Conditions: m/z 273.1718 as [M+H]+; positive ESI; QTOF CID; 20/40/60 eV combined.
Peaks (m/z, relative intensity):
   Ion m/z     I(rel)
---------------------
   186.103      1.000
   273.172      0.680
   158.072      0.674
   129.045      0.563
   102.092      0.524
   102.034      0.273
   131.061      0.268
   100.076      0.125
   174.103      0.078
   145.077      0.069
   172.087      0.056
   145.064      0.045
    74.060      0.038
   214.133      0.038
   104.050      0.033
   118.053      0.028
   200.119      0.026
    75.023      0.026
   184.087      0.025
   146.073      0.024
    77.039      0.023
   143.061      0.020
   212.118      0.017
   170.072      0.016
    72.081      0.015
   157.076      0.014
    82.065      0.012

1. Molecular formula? C15H20N4O
2. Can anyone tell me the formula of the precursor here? C15H21N4O+
3. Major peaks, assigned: 186.103 C11H12N3+; 158.072 C9H8N3+; 129.045 C8H5N2+
4. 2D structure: n1c(N2CCCN(CCO)CC2)cnc2ccccc12
